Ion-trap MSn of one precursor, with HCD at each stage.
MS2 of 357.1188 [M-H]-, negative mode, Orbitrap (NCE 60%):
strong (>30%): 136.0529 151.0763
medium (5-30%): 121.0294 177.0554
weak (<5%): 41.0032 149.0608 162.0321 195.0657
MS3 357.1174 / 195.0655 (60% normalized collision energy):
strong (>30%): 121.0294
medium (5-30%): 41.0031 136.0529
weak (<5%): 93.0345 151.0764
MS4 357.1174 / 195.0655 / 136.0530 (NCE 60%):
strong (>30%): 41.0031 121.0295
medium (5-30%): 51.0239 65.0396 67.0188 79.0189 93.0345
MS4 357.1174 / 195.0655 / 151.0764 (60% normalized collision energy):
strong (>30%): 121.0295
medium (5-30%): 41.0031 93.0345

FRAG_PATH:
C16H21O9-, minus C6H10O5 gives C10H11O4-, minus C2H3O2 gives C8H8O2-
C16H21O9-, minus C6H10O5 gives C10H11O4-, minus CO2 gives C9H11O2-
FORMULA	C16H22O9
CLASS	Carbohydrates and carbohydrate conjugates
SMILES	O1C(CO)C(O)C(O)C(O)C1Oc1cc(OC)ccc1CCC(=O)O
